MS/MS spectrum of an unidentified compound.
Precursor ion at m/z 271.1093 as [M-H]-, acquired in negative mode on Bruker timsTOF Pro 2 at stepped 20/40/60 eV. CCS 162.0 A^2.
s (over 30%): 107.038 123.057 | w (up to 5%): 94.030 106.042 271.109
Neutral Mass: 272.1161
Precursor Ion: C15H15N2O3-
Fragments: 123.057 C6H7N2O-, 107.038 C6H5NO-
Formula: C15H16N2O3
Rdbe: 9
Groups: amide; methoxy; benzene ring; pyridine
Smiles: COc1cccc(CC(=O)NCc2ncccc2O)c1
